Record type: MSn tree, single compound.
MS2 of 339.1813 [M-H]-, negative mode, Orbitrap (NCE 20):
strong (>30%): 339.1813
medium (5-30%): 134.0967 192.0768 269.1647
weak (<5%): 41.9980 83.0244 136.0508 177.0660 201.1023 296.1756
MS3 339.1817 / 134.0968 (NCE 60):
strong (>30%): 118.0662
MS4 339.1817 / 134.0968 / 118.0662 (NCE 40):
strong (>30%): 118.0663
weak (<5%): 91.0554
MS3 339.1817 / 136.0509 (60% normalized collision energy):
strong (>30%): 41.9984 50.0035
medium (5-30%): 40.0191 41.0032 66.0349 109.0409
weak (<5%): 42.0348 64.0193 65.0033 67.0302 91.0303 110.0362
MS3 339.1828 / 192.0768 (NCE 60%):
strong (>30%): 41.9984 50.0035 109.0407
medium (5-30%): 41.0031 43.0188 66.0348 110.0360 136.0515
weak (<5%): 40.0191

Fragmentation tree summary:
C19H23N4O2-, minus C10H11N3O2 gives C9H12N-, minus CH4 gives C8H8N-
C19H23N4O2-, minus C13H17NO gives C6H6N3O-
C19H23N4O2-, minus C10H13N gives C9H10N3O2-
From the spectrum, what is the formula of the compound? C19H24N4O2
Name: 1-(6-OXO-1,6-DIHYDROPYRIDAZIN-4-YL)-N-[3-(PROPAN-2-YL)PHENYL]PIPERIDINE-3-CARBOXAMIDE
Output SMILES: CC(C)c1cccc(NC(=O)C2CCCN(c3cn[nH]c(=O)c3)C2)c1
